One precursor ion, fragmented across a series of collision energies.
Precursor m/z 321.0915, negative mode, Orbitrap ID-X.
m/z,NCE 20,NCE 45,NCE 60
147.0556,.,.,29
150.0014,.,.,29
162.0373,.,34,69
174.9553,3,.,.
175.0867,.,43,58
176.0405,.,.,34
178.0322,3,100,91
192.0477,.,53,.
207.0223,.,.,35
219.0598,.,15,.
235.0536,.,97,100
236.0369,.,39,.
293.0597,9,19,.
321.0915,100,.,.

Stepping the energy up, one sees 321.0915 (C15H17N2O4S-) lose its lead to 235.0536 (C11H11N2O2S-).
Adduct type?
[M-H]-
What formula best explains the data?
C15H18N2O4S
Predicted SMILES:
O=C(NC)c1c(NC(=O)C2=COCCO2)sc2c1CCCC2
